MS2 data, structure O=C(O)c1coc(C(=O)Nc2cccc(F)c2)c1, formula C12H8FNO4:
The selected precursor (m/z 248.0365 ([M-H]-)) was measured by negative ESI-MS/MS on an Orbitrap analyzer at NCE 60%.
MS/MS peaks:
Product m/z: 40.019; 41.003; 65.003; 67.018; 90.034; 110.041; 114.034; 134.041
Height: 5; 5; 4; 3; 7; 64; 33; 100
ion: -; -; C4HO-; C4H3O-; C6H4N-; C6H5FN-; -; -
